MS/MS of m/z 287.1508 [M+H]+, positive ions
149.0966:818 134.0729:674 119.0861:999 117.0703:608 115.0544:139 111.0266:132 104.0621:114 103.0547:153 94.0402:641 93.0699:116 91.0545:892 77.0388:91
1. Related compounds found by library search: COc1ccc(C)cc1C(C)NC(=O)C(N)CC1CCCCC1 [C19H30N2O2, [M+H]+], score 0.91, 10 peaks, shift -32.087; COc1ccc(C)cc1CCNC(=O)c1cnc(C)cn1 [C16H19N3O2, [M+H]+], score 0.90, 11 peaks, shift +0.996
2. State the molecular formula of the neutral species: C15H18N4O2
3. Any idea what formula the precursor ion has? C15H19N4O2+
4. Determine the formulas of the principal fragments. 149.0966 C10H13O+; 134.0729 C7H8N3+; 119.0861 C9H11+; 117.0703 C9H9+; 115.0544 C9H7+; 103.0547 C8H7+; 94.0402 C4H4N3+; 91.0545 C7H7+
5. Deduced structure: COc1ccc(C)cc1CCNC(=O)c1nccnc1N
6. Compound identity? 3-amino-N-[2-(2-methoxy-5-methylphenyl)ethyl]pyrazine-2-carboxamide
7. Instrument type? Bruker timsTOF Pro 2
8. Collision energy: 40 eV
9. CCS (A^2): 171.8
